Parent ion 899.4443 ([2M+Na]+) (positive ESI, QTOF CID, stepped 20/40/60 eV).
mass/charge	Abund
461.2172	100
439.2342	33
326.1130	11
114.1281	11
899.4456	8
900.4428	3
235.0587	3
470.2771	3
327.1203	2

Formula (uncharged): C24H30N4O4. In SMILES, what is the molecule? c1c2c(nn(CC(=O)N3C(C)CCCC3C)c1=O)CCN(C(=O)OCc1ccccc1)C2.
